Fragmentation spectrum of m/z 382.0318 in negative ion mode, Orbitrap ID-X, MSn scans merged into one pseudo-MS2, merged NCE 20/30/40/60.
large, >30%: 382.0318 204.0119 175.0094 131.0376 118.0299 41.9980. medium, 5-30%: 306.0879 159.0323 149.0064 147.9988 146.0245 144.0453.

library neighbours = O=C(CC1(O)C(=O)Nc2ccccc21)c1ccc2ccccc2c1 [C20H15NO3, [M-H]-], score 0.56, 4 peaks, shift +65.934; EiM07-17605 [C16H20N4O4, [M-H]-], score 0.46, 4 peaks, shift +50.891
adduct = [M-H]-
candidate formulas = C10H23ClNO6PS2 (-0.6 ppm), C18H13N3O3S2 (-2.0 ppm), C11H15F5NO4PS (+2.9 ppm), C16H14ClNO8 (-4.5 ppm); 90 CHNOPSFCl formulas within 5 ppm
formula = C18H13N3O3S2
fragments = 146.0245 C8H4NO2-, 144.0453 C9H6NO-, 131.0376 C8H5NO-, 118.0299 C7H4NO-, 41.9980 CNO-
smiles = O=C1NC(c2ccc3c(c2)OCO3)Nc2c1sc(=S)n2-c1ccccc1
name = 5-(1,3-benzodioxol-5-yl)-3-phenyl-2-thioxo-2,3,5,6-tetrahydro[1,3]thiazolo[4,5-d]pyrimidin-7(4H)-one
